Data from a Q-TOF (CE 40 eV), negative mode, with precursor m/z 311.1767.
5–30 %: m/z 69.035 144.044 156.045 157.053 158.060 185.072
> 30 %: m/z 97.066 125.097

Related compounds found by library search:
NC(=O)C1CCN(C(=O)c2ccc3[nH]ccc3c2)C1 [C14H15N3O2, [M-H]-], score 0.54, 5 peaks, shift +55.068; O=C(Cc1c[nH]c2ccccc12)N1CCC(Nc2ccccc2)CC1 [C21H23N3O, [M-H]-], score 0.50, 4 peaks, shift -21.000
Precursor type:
[M-H]-
Anyone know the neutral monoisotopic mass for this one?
312.1838
Write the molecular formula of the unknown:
C19H24N2O2
Functional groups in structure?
alcohol; secondary amine; benzene ring; pyridine
Inferred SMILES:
C1CC(O)(C2(CNCc3c[nH]c(=O)c4ccccc34)CCC2)C1
